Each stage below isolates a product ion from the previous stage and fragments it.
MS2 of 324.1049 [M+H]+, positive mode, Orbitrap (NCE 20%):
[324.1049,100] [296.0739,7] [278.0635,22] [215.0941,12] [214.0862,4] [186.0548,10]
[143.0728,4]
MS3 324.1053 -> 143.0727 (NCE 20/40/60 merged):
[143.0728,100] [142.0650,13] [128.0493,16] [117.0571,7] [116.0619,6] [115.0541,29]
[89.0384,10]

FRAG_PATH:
C19H18NO2S+ -(C9H9O2S)-> C10H9N+
Question: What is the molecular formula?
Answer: C19H17NO2S
Question: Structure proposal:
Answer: CCOC(=O)c1cc2ccccc2nc1CSc1ccccc1
